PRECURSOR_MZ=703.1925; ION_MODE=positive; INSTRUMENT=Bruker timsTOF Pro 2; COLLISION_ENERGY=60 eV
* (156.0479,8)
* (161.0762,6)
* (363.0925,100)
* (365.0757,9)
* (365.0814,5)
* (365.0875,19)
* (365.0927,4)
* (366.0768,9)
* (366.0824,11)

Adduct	[2M+Na]+
Formula	C16H21ClN2O2S
Fragments	161.0762 C6H13N2OS+, 156.0479 C7H10NOS+
Smiles	C1CC(O)(CNC(=O)NCC2(c3ccc(Cl)cc3)CC2)CS1
